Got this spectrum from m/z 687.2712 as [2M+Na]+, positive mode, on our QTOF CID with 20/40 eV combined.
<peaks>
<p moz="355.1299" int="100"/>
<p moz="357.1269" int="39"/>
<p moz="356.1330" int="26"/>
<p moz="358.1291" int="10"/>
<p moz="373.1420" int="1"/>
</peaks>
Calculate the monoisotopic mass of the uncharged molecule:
332.1404
What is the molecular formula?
C17H21ClN4O
MS2 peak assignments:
355.1299 C17H21ClN4NaO+
